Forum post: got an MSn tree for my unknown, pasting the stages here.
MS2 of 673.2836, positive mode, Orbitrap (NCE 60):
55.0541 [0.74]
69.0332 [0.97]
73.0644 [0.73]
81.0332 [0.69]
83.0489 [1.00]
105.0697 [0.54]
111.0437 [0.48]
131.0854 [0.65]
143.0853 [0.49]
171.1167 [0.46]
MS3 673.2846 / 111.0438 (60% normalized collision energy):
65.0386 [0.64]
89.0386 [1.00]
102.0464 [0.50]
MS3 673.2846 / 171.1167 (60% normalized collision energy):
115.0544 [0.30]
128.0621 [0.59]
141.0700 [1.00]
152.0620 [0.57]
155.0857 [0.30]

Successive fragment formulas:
C33H46NaO13+, minus C27H39NaO11 gives C6H7O2+
C33H46NaO13+, minus C20H31NaO13 gives C13H15+
Question: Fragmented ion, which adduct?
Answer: [M+Na]+
Question: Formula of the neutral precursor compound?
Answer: C33H46O13
Question: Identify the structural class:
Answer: Organic acids and derivatives > Carboxylic acids and derivatives > Pentacarboxylic acids and derivatives
Question: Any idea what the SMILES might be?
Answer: CCC(C)(OC(C)=O)C(=O)OC1C(OC(C)=O)CC2C(C)(C3CC4C=COC4O3)C(C)CC(OC(C)=O)C2(COC(C)=O)C12CO2
Question: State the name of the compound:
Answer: Clerodendrin b acetate
